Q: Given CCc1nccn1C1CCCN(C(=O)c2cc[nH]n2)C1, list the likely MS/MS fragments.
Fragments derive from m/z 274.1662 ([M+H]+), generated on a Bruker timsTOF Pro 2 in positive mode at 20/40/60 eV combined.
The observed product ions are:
m/z 84.082 = 0.370 C5H10N+ | 95.025 = 0.814 C4H3N2O+ | 124.052 = 0.114 C5H6N3O+ | 178.099 = 1.000 C9H12N3O+ | 274.167 = 0.431 C14H20N5O+.
Collision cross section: 163.0
